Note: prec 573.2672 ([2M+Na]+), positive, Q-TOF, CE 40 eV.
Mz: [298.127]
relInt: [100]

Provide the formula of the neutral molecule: C13H17N5O2
Assigned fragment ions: 298.127 C13H17N5NaO2+
